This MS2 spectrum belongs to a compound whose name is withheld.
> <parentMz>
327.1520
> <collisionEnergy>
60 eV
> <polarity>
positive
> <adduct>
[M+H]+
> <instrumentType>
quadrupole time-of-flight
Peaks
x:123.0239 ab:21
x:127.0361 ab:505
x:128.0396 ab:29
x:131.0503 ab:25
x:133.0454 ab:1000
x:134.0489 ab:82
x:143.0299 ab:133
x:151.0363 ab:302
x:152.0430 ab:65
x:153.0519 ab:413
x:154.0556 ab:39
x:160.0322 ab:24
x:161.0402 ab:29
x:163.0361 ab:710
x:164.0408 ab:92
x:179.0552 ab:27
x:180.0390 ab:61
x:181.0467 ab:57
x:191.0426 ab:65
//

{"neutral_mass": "326.1442", "fragments": "163.0361 C10H5F2+; 153.0519 C9H7F2+; 127.0361 C7H5F2+", "formula": "C16H20F2N2O3", "rdbe": "7", "smiles": "CN(C)CCN(CC(=O)O)C(=O)C1CC1c1cccc(F)c1F", "name": "2-{1-[2-(2,3-difluorophenyl)cyclopropyl]-N-[2-(dimethylamino)ethyl]formamido}acetic acid"}
